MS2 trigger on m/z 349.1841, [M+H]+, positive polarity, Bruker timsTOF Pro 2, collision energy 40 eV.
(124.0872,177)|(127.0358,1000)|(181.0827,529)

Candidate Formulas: C10H24ClF3N8 (+1.1 ppm), C18H22F2N4O (+1.9 ppm), C17H27ClF2N2O (-3.4 ppm), C21H21FN4 (+5.2 ppm), C18H27F3OS (+9.6 ppm); 45 CHNOPSFCl formulas within 10 ppm
Formula: C18H22F2N4O
Name: 1-(2,4-difluorophenyl)-N-[3-(1-methyl-1H-1,2,4-triazol-5-yl)propyl]cyclopentane-1-carboxamide
Smiles: Cn1ncnc1CCCNC(=O)C1(c2ccc(F)cc2F)CCCC1
